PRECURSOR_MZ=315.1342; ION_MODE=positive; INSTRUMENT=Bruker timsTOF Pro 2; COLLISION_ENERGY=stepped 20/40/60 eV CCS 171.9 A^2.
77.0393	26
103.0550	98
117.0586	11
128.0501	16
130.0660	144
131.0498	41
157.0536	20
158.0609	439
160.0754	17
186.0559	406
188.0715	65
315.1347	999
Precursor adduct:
[M+H]+
What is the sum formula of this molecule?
C17H18N2O4
Interpret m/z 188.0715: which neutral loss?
C6H9NO2
Inferred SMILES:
Cc1nc(-c2ccco2)ccc1C(=O)N1CCCC(C(=O)O)C1
